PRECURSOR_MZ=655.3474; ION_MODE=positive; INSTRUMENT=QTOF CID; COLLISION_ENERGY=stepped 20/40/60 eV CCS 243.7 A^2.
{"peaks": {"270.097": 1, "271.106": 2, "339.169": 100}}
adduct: [2M+Na]+
neutral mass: 316.1787
formula: C18H24N2O3
fragments: 339.169 C18H24N2NaO3+
smiles: COc1cccc(CNC(=O)C(C)(C)C#N)c1OC1CCCC1
